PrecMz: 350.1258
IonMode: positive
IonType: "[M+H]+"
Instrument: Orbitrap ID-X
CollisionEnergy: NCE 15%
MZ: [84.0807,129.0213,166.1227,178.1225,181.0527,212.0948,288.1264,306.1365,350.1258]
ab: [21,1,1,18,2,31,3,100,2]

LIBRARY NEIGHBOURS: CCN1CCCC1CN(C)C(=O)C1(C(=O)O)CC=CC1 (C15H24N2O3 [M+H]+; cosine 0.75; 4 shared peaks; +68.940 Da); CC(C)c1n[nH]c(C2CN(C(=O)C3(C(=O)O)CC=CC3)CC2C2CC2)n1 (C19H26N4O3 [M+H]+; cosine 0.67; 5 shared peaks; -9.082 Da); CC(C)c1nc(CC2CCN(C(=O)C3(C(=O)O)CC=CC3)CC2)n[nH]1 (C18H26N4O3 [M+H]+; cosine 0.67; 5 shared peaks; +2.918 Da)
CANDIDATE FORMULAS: C13H24ClF3NO2P (0.0 ppm), C12H21Cl2N7O (+0.2 ppm), C13H18F3N5OS (+0.3 ppm), C17H20ClN3O3 (-2.3 ppm), C12H22F3NO5S (+4.1 ppm); 40 CHNOPSFCl formulas within 5 ppm
FORMULA: C17H20ClN3O3
DIAGNOSTIC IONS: 84.0807 = tetrahydropyridinium (piperidine type)
SMILES: C1=CCC(C(=O)O)(C(=O)N2CCC(Nc3ncccc3Cl)CC2)C1
